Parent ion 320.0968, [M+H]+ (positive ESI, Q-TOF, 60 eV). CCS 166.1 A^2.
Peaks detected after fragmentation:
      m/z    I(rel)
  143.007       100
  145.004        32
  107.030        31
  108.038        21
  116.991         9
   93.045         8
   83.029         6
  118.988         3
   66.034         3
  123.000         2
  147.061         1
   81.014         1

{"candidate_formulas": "C13H18FNO5S (+1.7 ppm), C16H15ClFN3O (+2.4 ppm), C15H15FN3O2P (+2.9 ppm), C17H10FN5O (+8.1 ppm); 57 CHNOPSFCl formulas within 10 ppm", "formula": "C16H15ClFN3O", "fragments": "143.007 C7H5ClF+, 108.038 C7H5F+, 107.030 C7H4F+", "smiles": "Cc1cnc(C(=O)N(Cc2c(F)cccc2Cl)C2CC2)cn1"}
